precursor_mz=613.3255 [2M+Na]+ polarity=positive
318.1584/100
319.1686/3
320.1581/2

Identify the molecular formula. C18H21N3O
Which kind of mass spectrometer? Bruker timsTOF Pro 2
Collision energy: 20/40/60 eV combined
CCS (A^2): 253.7
